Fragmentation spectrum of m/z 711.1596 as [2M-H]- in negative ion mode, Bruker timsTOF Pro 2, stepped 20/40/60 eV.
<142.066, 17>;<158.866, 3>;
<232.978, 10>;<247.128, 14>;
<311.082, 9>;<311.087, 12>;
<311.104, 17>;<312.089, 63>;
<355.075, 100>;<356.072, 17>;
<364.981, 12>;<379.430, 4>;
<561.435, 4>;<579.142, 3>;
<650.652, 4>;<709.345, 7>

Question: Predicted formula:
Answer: C18H16N2O4S
Question: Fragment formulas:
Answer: 355.075 C18H15N2O4S-; 142.066 C10H8N-
Question: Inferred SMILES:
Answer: Cc1ccc(S(=O)(=O)Nc2cccc(CC(=O)O)c2)c2cccnc12
